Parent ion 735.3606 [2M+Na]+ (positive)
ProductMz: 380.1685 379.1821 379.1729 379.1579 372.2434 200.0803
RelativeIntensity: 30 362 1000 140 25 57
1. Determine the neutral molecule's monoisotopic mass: 356.1848
2. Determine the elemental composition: C19H24N4O3
3. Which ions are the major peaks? 200.0803 C9H11N3NaO+
4. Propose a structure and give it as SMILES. Cc1ccc(OCC(=O)NCC2CC(=O)N(C)C2c2cnn(C)c2)cc1
5. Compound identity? N-{[(2R,3S)-1-methyl-2-(1-methyl-1H-pyrazol-4-yl)-5-oxopyrrolidin-3-yl]methyl}-2-(4-methylphenoxy)acetamide
6. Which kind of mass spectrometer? Bruker timsTOF Pro 2
7. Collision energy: 60 eV
8. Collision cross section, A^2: 285.9
